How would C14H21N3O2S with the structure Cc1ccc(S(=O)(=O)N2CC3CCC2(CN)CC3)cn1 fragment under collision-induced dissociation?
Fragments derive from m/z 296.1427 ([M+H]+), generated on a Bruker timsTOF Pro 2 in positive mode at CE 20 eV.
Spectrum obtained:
79.0547: 22 [C6H7+]
92.0499: 40 [C6H6N+]
95.0859: 20 [C7H11+]
107.0859: 162 [C8H11+]
124.1125: 252 [C8H14N+]
156.0118: 220 [C6H6NO2S+]
173.0387: 74
185.0383: 999 [C7H9N2O2S+]
267.1170: 52 [C13H19N2O2S+]
279.1166: 734 [C14H19N2O2S+]
296.1432: 860 [C14H22N3O2S+]
